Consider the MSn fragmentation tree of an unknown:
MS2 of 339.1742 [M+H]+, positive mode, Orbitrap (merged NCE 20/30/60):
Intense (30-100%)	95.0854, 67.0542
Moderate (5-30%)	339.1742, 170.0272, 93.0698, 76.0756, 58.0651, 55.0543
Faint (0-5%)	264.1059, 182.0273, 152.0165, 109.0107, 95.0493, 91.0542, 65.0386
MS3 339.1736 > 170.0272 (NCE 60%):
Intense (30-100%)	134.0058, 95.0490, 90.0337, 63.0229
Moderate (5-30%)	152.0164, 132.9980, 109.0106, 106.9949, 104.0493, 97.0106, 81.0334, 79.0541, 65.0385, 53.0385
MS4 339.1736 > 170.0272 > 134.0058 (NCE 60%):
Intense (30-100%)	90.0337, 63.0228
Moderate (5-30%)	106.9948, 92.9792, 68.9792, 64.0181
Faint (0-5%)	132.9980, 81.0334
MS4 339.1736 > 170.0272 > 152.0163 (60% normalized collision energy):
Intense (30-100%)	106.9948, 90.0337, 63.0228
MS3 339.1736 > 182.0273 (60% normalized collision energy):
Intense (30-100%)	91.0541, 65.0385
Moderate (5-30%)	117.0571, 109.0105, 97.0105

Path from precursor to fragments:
C17H27N2O3S+ -(C10H19NO)-> C7H8NO2S+ -(H4O2)-> C7H4NS+
C17H27N2O3S+ -(C10H19NO)-> C7H8NO2S+ -(H2O)-> C7H6NOS+
C17H27N2O3S+ -(C9H19NO)-> C8H8NO2S+
Formula	C17H26N2O3S
Smiles	C12(CCC1)CCC2NCc1ccccc1S(=O)(=O)N(C)CCO
